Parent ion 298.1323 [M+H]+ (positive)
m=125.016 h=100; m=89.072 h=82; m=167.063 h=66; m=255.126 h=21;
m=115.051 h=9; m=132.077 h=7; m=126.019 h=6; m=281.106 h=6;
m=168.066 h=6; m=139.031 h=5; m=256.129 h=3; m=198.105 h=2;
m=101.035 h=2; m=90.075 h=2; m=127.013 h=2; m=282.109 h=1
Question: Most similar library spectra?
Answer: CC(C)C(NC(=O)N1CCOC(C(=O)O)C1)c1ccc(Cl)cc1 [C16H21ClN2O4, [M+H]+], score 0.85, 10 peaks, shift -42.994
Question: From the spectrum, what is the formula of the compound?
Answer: C14H20ClN3O2
Question: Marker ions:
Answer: 125.016 = chlorobenzyl
Question: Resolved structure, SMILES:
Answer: CC(C)C(c1ccccc1Cl)N(C)C(=O)CNC(N)=O
Question: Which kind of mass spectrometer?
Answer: Bruker timsTOF Pro 2
Question: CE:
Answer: 20 eV
Question: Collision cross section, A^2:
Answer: 166.5
